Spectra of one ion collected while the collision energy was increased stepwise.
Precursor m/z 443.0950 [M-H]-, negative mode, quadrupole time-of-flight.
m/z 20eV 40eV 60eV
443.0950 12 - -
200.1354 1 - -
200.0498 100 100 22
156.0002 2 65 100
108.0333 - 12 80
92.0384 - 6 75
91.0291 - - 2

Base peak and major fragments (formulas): 200.0498 C7H10N3O2S-, 92.0384 C5H4N2-
Which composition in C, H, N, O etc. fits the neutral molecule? C21H21ClN4O3S
Write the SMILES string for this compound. CN(C)S(=O)(=O)c1ccc(NC(=O)NC(c2ccccc2)c2cccc(Cl)c2)nc1
